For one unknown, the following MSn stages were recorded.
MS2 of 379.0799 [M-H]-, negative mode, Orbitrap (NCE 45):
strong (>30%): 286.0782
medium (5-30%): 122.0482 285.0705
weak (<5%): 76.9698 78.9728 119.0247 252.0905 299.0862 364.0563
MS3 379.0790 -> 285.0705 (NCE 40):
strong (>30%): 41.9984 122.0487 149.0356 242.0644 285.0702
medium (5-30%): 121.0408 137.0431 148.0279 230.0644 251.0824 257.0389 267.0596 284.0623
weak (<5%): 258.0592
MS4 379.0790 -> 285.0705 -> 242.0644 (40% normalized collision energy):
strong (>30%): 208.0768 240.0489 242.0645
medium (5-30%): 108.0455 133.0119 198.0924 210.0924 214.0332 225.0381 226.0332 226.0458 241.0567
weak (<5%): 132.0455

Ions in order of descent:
C17H19N2O4S2- -(C2H6O2S)-> C15H13N2O2S- -(CHNO)-> C14H12NOS-
- Formula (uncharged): C17H20N2O4S2
- Structure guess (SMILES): COc1ccc(NC(=O)c2csc3c2CCCC3)cc1NS(C)(=O)=O
